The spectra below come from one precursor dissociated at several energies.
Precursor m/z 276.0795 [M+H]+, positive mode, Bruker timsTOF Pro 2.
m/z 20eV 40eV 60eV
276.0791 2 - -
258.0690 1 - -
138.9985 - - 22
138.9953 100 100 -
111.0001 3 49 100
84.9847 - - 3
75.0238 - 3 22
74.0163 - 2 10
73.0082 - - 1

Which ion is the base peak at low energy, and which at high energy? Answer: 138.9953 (C7H4ClO+) and 111.0001 (C6H4Cl+), respectively.
Which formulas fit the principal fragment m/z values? 138.9953 C7H4ClO+; 111.0001 C6H4Cl+; 75.0238 C6H3+. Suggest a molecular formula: C15H14ClNO2. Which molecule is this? 2-chloro-N-(2-ethoxyphenyl)benzamide. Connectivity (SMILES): CCOc1ccccc1NC(=O)c1ccccc1Cl.
